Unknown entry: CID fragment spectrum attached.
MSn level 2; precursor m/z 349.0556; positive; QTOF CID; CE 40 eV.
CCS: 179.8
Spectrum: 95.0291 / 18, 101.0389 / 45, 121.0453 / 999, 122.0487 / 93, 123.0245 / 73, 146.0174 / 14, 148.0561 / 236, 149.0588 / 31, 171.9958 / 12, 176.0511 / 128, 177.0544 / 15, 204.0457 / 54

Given [M+H]+, one obtains M = 349.0556 - 1.0073 = 348.0483 Da.
formula_candidates=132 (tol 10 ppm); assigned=C17H11ClF2N2O2; error=+1.8 ppm; rdbe=12
Here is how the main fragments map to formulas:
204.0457 C11H7FNO2+, loss of C6H5ClFN
176.0511 C10H7FNO+, loss of C7H5ClFNO
148.0561 C9H7FN+, loss of C8H5ClFNO2
123.0245 C7H4FO+, loss of C10H8ClFN2O
Record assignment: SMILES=O=C(Cc1coc(-c2ccc(F)cc2)n1)Nc1cc(F)ccc1Cl; formula=C17H11ClF2N2O2
